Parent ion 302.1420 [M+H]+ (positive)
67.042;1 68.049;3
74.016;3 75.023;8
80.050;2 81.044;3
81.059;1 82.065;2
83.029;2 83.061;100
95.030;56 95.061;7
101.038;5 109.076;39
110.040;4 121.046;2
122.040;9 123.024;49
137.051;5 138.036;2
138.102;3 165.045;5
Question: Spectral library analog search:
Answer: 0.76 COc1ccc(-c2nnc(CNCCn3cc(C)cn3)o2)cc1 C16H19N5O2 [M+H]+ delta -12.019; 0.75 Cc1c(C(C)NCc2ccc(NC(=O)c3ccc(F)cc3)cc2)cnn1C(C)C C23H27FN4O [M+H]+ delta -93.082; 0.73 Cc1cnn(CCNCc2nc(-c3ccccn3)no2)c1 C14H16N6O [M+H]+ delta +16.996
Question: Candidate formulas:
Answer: C13H21FN3O2P (-2.7 ppm), C15H16FN5O (+2.8 ppm), C10H16F5N5 (+7.1 ppm), C11H22ClF2N3O2 (-7.1 ppm), C12H22F3NO2S (+7.9 ppm); 29 CHNOPSFCl formulas within 10 ppm
Question: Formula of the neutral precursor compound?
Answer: C15H16FN5O
Question: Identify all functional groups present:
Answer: secondary amine; benzene ring; pyrazole; aryl fluoride
Question: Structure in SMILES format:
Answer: Cc1cnn(CCNCc2nnc(-c3ccc(F)cc3)o2)c1
Question: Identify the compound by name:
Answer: {[5-(4-fluorophenyl)-1,3,4-oxadiazol-2-yl]methyl}[2-(4-methyl-1H-pyrazol-1-yl)ethyl]amine
Question: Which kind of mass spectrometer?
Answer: Bruker timsTOF Pro 2
Question: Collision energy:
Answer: 60 eV
Question: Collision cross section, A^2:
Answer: 171.4
